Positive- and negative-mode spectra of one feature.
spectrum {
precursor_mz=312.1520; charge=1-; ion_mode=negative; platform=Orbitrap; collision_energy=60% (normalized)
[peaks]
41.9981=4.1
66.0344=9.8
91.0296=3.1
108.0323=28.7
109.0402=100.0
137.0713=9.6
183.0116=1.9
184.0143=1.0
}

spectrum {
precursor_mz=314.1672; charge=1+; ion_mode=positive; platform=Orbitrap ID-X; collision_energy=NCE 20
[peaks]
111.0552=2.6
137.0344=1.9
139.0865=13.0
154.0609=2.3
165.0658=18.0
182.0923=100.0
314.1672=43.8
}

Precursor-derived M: 313.1593 from 312.1520 as [M-H]-; 313.1599 from 314.1672 as [M+H]+.
Elemental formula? C15H21F2N3O2
Which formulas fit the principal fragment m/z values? from the [M-H]- precursor, 137.0713 C7H9N2O-; 109.0402 C5H5N2O-; 108.0323 C5H4N2O-; 66.0344 C4H4N-; 41.9981 CNO-
SMILES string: CCOc1cccc(NC(=O)NC2(C)CCC(F)(F)CC2)n1
